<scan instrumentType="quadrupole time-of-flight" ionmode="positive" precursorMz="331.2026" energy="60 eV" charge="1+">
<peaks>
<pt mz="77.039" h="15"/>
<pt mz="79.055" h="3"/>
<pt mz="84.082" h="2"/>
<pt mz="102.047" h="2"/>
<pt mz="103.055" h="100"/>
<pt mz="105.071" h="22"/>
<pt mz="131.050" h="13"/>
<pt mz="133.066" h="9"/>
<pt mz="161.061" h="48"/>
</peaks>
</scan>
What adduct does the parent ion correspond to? [M+H]+. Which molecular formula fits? C19H26N2O3. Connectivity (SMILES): C1OCCc2c1cccc2C(=O)N1CCCCC1CC(=O)NCC.
